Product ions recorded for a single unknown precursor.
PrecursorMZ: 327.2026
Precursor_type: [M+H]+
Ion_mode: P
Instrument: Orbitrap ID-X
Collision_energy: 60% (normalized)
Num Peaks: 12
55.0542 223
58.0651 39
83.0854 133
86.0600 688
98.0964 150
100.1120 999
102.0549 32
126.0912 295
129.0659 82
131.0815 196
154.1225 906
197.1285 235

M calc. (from [M+H]+): 327.2026 - 1.0073 = 326.1953 Da
5 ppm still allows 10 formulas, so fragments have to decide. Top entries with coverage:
C15H26N4O4 -0.3 ppm, 100%
C13H28F2N4OS +0.4 ppm, 86%
C10H27ClN8O2 +2.4 ppm, 62%
C9H27N8O3P +2.9 ppm, 100%
C12H27FN4O5 -3.8 ppm, 62%
Result: C15H26N4O4 (-0.3 ppm, RDBE 5). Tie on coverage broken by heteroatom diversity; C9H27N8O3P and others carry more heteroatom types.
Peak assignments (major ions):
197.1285 C10H17N2O2+, loss of C5H10N2O2
154.1225 C9H16NO+, loss of C6H11N3O3
131.0815 C5H11N2O2+, loss of C10H16N2O2
126.0912 C7H12NO+, loss of C8H15N3O3
100.1120 C6H14N+, loss of C9H13N3O4
86.0600 C4H8NO+, loss of C11H19N3O3
55.0542 C4H7+, loss of C11H20N4O4
Which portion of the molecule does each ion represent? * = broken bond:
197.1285 *C(=O)NCCC(=O)N1CCCCCC1
154.1225 *CCC(=O)N1CCCCCC1
131.0815 *N1CCOC(C(N)=O)C1
126.0912 *C(=O)N1CCCCCC1
Formula C15H26N4O4 - structure NC(=O)C1CN(C(=O)NCCC(=O)N2CCCCCC2)CCO1.
